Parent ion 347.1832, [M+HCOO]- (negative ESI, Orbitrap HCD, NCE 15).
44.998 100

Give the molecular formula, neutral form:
C15H22N6O
What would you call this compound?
(1-{1-[2-(propan-2-yl)pyrimidin-4-yl]piperidin-3-yl}-1H-1,2,3-triazol-4-yl)methanol
Top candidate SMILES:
CC(C)c1nccc(N2CCCC(n3cc(CO)nn3)C2)n1
